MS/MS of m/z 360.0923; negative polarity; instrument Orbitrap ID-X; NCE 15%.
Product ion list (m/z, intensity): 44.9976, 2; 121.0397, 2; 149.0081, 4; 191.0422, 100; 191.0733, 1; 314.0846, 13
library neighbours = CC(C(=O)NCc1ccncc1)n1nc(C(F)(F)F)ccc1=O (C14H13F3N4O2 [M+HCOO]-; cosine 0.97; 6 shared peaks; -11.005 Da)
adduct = [M+HCOO]-
neutral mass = 315.0943
formula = C12H12F3N5O2
groups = amide, pyrazole, trifluoromethyl
smiles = C(=O)(Nc1cnn(C)c1)C(C)n1nc(C(F)(F)F)ccc1=O
